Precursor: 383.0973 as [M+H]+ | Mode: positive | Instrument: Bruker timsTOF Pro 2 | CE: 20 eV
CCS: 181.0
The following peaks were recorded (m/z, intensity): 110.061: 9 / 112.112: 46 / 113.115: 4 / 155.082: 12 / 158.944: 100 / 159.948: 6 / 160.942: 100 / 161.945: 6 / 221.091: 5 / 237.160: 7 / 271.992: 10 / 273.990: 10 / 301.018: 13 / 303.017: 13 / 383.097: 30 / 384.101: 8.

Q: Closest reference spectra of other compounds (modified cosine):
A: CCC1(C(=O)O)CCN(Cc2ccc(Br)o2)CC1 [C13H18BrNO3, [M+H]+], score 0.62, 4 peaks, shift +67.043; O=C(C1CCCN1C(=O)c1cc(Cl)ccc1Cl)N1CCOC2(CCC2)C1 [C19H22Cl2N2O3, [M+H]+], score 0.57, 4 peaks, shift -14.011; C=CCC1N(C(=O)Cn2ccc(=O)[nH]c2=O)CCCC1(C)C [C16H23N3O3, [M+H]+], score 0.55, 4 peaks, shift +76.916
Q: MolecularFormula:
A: C17H23BrN2O3
Q: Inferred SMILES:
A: C1(=O)CC(C(=O)N(C)Cc2ccc(Br)o2)CN1C1CCCCC1
